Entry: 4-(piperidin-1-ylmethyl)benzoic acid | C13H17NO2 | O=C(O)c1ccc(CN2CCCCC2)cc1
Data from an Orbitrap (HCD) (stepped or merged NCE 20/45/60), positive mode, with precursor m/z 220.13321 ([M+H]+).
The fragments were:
**Large, over 30%** 107.04871 [C7H7O+], 135.04367 [C8H7O2+], 220.13308 [C13H18NO2+]
**Medium, 5 to 30%** 84.08037 [C5H10N+]
**Small, up to 5%** 77.03820 [C6H5+], 79.05384 [C6H7+], 95.04877 [C6H7O+]
